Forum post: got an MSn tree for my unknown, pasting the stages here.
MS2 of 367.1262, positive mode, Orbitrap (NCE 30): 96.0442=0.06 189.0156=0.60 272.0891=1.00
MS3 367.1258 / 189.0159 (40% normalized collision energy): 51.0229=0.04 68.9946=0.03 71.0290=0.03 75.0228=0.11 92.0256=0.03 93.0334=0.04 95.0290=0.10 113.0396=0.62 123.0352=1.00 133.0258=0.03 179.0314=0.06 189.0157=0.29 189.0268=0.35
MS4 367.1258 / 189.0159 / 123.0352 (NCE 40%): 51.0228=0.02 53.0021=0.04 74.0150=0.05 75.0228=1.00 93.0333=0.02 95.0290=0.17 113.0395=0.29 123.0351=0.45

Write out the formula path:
C18H18F3N2O3+, minus C10H14N2O gives C8H4F3O2+
1. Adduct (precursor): [M+H]+
2. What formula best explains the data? C18H17F3N2O3
3. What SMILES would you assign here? O=C(c1ccc(OC(F)(F)F)cc1)N1CCCC(Oc2ccncc2)C1
